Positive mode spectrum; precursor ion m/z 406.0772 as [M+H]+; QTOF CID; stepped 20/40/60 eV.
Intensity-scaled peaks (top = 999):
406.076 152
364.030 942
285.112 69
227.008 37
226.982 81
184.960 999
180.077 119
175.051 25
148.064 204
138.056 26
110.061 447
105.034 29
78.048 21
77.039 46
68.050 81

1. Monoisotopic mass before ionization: 405.0688
2. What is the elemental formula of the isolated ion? C18H21BrN3O3+
3. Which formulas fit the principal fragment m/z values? 364.030 C15H15BrN3O3+, 226.982 C8H8BrN2O+, 184.960 C7H6BrO+, 180.077 C8H10N3O2+, 110.061 C6H8NO+
4. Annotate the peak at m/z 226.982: C8H8BrN2O+
5. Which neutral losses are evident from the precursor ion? C3H6 (propene) to 364.030
6. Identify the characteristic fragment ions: 77.039 = phenyl
7. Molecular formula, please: C18H20BrN3O3
8. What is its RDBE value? 10
9. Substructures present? benzene ring; aryl bromide
10. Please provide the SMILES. Cc1noc(C)c1Cc1nc(Cc2ccc(OC(C)C)c(Br)c2)no1
